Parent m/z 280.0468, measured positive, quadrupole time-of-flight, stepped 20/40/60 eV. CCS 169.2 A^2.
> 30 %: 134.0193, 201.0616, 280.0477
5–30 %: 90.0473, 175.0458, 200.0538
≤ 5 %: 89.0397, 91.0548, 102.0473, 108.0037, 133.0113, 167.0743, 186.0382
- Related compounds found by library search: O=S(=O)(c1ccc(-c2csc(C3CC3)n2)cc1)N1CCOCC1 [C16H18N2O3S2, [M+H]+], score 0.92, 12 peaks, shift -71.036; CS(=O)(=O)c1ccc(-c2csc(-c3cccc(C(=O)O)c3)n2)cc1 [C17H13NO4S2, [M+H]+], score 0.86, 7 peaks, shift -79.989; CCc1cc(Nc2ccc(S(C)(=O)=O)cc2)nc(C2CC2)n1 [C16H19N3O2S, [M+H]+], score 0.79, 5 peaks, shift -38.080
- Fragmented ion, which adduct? [M+H]+
- Top-ranked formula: C13H13NO2S2
- Candidate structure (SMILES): CS(=O)(=O)c1ccc(-c2csc(C3CC3)n2)cc1
